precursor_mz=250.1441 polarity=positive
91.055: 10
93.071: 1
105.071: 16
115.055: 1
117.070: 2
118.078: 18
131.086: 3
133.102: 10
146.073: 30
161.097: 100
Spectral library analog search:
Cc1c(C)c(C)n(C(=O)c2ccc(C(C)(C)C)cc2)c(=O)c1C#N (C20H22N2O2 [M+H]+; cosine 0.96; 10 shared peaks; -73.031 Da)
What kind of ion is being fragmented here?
[M+H]+
What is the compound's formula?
C14H19NO3
Identify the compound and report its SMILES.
CC(C)(C)c1ccc(C(=O)NCCC(=O)O)cc1
Instrument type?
Bruker timsTOF Pro 2
Which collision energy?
40 eV
Collision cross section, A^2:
164.1
